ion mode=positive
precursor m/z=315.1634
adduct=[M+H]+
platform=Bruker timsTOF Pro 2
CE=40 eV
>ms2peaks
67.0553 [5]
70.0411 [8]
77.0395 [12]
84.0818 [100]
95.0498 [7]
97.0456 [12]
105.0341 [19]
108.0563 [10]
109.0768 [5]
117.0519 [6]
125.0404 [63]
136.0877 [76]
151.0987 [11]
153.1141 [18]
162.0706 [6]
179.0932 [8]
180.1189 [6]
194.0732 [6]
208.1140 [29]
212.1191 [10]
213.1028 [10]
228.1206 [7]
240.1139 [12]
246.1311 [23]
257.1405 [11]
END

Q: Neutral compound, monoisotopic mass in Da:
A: 314.1554
Q: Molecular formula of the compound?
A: C14H20F2N4O2
Q: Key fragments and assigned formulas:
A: 246.1311 C12H18F2NO2+; 208.1140 C9H16F2NO2+; 179.0932 C8H11N4O+; 84.0818 C5H10N+; 70.0411 C2H4N3+
Q: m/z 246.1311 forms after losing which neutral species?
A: C2H3N3
Q: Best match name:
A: 2,2-difluoro-2-(1-hydroxycyclopentyl)-1-[2-(1H-1,2,4-triazol-3-yl)piperidin-1-yl]ethan-1-one
Q: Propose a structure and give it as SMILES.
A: O=C(N1CCCCC1c1nc[nH]n1)C(F)(F)C1(O)CCCC1
